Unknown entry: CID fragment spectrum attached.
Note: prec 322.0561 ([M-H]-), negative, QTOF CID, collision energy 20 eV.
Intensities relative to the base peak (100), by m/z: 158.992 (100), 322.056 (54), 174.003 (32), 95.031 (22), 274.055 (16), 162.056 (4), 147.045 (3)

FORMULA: C15H14FNO4S
SMILES: O=C(O)C(Cc1ccccc1)NS(=O)(=O)c1ccccc1F
